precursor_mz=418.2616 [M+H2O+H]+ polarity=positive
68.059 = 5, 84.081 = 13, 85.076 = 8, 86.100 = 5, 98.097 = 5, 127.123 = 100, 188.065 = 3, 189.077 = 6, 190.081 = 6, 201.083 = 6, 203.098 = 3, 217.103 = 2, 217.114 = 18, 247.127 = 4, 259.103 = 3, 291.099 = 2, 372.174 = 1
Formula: C22H30FN5O
Fragments: 217.114 C13H14FN2+, 201.083 C12H10FN2+, 127.123 C7H15N2+, 98.097 C6H12N+, 85.076 C4H9N2+, 84.081 C5H10N+
Groups: amide; secondary amine; tertiary amine; benzene ring; piperazine; imidazole; aryl fluoride
Smiles: CC1(C)CN(C(=O)C(C)(C)N2CCNCC2)C1c1nccn1-c1ccc(F)cc1
Instrument: Bruker timsTOF Pro 2
Collision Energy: 60 eV
Ccs: 198.9
